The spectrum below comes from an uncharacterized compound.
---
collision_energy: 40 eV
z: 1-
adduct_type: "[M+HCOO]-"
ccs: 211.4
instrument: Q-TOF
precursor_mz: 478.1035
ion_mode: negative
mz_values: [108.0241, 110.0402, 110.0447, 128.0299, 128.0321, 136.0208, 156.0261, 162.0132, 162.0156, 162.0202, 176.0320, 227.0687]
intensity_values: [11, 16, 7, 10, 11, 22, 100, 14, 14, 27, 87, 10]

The [M+HCOO]- assignment implies a neutral mass of 478.1035 - 44.9982 = 433.1053 Da.
Formula: C21H18F3N3O2S, -4.4 ppm, RDBE 13 (one of 253 candidates at 10 ppm).
Fragment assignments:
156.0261 C7H4F2NO-, loss of C15H15FN2O3S
136.0208 C7H3FNO-, loss of C15H16F2N2O3S
128.0321 C6H4F2N-, loss of C16H15FN2O4S
The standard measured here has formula C21H18F3N3O2S and structure O=C(Cn1cccc(C(F)(F)F)c1=O)NC1CCCc2nc(-c3ccccc3)sc21.
